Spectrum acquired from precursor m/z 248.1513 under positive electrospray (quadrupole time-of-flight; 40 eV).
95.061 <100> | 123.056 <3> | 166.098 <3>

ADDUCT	[M+H]+
NEUTRAL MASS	247.1433
FORMULA	C12H17N5O
FRAGMENTS	95.061 C5H7N2+
GROUPS	amide; imidazole; pyrazole
SMILES	Cc1cnn(CC(=O)N(C)Cc2nccn2C)c1
